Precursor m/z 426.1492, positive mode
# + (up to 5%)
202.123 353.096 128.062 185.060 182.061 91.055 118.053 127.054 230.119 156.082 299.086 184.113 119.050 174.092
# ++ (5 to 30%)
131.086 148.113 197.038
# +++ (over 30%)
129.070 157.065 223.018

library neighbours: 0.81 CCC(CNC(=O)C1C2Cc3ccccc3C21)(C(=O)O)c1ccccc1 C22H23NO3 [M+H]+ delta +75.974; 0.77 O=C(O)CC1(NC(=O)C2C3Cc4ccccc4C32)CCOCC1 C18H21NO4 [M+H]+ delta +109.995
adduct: [M+H]+
formula: C22H23N3O4S
precursor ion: C22H24N3O4S+
fragments: 353.096 C19H17N2O3S+, 202.123 C13H16NO+, 157.065 C11H9O+, 148.113 C10H14N+, 131.086 C10H11+, 129.070 C10H9+, 128.062 C10H8+
groups: lactam; sulfone; benzene ring
smiles: CCN1C(=O)CC(c2nc(-c3ccc(S(C)(=O)=O)cc3)no2)C1c1cccc(C)c1
instrument: Bruker timsTOF Pro 2
collision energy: 40 eV
ccs: 216.8
